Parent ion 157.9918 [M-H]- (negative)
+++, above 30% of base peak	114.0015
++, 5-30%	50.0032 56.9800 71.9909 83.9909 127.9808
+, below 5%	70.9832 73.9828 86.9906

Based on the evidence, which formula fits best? C5H5NO3S
Which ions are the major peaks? 127.9808 C4H2NO2S-, 114.0015 C4H4NOS-, 83.9909 C3H2NS-
Neutral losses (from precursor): CH2O (formaldehyde) to 127.9808; CO2 (carbon dioxide) to 114.0015
Substructures: carboxylic acid; alcohol; thiazole
Proposed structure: O=C(O)c1csc(CO)n1
Instrument: Orbitrap ID-X
Collision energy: NCE 20
